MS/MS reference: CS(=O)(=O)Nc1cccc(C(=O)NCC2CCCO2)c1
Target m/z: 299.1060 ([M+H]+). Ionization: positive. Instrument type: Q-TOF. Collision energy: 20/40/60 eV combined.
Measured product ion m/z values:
- small peaks (below 5%): 85.066 [C5H9O+]	281.097 [C13H17N2O3S+]	92.026 [C6H4O+]	80.050 [C5H6N+]
- mid-size peaks (5-30%): 119.037 [C7H5NO+]	108.045 [C6H6NO+]	215.049 [C8H11N2O3S+]	170.028 [C7H8NO2S+]
- big peaks (above 30% of base peak): 198.023 [C8H8NO3S+]	299.107 [C13H19N2O4S+]	91.042 [C6H5N+]
